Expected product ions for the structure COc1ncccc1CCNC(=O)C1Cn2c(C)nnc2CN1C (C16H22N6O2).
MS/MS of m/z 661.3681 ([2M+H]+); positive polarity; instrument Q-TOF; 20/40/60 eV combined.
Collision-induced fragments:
(151.099, 10%) <C7H11N4+>; (331.188, 100%) <C16H23N6O2+>
Collision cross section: 254.2
